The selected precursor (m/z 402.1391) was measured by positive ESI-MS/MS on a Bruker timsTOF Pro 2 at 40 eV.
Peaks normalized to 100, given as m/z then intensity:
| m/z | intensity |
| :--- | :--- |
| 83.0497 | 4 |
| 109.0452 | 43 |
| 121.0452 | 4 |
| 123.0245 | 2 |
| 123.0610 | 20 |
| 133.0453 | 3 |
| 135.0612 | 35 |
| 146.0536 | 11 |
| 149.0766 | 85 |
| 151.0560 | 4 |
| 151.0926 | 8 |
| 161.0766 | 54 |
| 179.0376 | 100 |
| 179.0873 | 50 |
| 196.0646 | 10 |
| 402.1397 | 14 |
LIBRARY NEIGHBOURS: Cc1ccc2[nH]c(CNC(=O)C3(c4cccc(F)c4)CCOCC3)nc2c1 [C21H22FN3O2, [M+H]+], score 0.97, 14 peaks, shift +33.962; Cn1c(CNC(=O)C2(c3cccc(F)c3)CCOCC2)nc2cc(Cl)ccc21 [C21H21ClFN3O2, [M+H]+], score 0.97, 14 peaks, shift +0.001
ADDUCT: [M+H]+
FORMULA: C21H21ClFN3O2
FRAGMENTS: 179.0873 C11H12FO+; 179.0376 C9H8ClN2+; 161.0766 C11H10F+; 149.0766 C10H10F+; 146.0536 C10H7F+; 135.0612 C9H8F+; 123.0610 C8H8F+; 109.0452 C7H6F+
RDBE: 12
SMILES: Cn1c(CNC(=O)C2(c3cccc(F)c3)CCOCC2)nc2cccc(Cl)c21
